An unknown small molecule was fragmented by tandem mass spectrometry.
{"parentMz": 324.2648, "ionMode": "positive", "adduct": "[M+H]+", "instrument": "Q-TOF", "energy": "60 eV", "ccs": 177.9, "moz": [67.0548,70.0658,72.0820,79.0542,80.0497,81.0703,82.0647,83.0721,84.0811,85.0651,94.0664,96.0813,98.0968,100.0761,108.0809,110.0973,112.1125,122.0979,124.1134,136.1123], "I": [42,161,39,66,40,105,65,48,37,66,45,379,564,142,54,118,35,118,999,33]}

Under [M+H]+, neutral M equals 324.2648 - 1.0073 = 323.2575 Da.
7 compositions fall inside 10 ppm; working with C18H33N3O2 (+0.8 ppm; RDBE 4).
Consistent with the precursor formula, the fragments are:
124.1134 C8H14N+, loss of C10H20N2O2
122.0979 C8H12N+, loss of C10H22N2O2
110.0973 C7H12N+, loss of C11H22N2O2
100.0761 C5H10NO+, loss of C13H24N2O; methylene-morpholinium
98.0968 C6H12N+, loss of C12H22N2O2
96.0813 C6H10N+, loss of C12H24N2O2
85.0651 C5H9O+, loss of C13H25N3O
81.0703 C6H9+, loss of C12H25N3O2
70.0658 C4H8N+, loss of C14H26N2O2; pyrrolinium (proline/pyrrolidine immonium)
It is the C18H33N3O2 compound drawn as CN1C2(CCC2)COCC1(CO)CNC1CCN2CCCC2C1.
Some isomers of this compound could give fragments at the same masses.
